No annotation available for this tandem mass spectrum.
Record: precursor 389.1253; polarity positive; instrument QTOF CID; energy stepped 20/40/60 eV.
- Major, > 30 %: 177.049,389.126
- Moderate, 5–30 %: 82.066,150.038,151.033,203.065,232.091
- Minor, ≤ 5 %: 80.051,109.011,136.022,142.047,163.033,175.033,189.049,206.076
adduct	[M+H]+
precursor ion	C19H19F2N4OS+
fragments	136.022 C7H6NS+, 82.066 C5H8N+
formula	C19H18F2N4OS
groups	amide; tertiary amine; aniline nitrogen; benzene ring; piperazine; thiazole; aryl fluoride
smiles	O=C(CN1CCN(c2nc3ccccc3s2)CC1)Nc1cc(F)cc(F)c1
